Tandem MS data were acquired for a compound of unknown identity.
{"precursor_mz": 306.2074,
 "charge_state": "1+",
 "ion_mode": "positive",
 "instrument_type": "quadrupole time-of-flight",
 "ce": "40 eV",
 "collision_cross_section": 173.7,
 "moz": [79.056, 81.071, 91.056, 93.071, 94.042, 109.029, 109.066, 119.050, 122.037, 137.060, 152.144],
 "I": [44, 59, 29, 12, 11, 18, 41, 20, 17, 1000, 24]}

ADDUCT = [M+H]+
FORMULA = C18H27NO3
GROUPS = amide; alcohol; pyrrolidine; furan
NAME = 2-{1-[2-(propan-2-yl)furan-3-carbonyl]pyrrolidin-2-yl}cyclohexan-1-ol
SMILES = CC(C)c1occc1C(=O)N1CCCC1C1CCCCC1O
